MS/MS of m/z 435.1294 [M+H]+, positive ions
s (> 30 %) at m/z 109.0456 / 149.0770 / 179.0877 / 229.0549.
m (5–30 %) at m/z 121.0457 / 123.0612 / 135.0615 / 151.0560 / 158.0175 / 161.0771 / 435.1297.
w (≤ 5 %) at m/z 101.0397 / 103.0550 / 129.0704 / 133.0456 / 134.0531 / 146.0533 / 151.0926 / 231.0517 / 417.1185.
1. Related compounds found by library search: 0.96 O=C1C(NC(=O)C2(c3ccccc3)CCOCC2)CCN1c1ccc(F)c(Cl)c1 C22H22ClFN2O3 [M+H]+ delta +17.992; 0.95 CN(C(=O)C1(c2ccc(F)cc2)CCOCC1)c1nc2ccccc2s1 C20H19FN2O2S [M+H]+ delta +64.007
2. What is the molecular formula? C22H21ClF2N2O3
3. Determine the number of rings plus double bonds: 12
4. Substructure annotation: amide, lactam, benzene ring, aryl fluoride, aryl chloride
5. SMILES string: O=C1C(NC(=O)C2(c3ccc(F)cc3)CCOCC2)CCN1c1ccc(Cl)c(F)c1
6. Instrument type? Bruker timsTOF Pro 2
7. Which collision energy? stepped 20/40/60 eV
8. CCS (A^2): 203.0
